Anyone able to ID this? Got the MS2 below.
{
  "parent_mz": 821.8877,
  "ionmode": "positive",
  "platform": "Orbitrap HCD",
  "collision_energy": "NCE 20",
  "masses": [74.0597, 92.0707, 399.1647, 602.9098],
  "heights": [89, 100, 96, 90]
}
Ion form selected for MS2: [M+H]+. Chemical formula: C19H26I3N3O9. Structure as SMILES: CC(=O)N(CC(O)CO)c1c(I)c(C(=O)NCC(O)CO)c(I)c(C(=O)NCC(O)CO)c1I. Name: iohexol.
